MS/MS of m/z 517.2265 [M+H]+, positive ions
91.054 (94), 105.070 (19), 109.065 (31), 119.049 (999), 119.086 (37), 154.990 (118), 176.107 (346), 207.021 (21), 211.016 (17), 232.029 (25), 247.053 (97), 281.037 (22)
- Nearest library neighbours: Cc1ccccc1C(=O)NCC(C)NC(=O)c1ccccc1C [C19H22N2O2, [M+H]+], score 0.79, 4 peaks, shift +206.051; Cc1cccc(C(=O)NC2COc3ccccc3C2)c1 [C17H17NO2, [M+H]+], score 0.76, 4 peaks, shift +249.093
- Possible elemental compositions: C26H36ClF3N2OS (+0.6 ppm), C37H28N2O (-1.8 ppm), C31H33ClN2O3 (+2.4 ppm); 169 CHNOPSFCl formulas within 5 ppm
- Which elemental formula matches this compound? C31H33ClN2O3
- Neutral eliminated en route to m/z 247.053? C17H22N2O
- What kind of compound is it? Homoisoflavonoids / Homoisoflavones
- Inferred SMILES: Cc1ccc(C(=O)N(CCCN)C(c2oc3cc(Cl)ccc3c(=O)c2Cc2ccccc2)C(C)C)cc1
- Which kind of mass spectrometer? Orbitrap ID-X
- Collision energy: 60% (normalized)
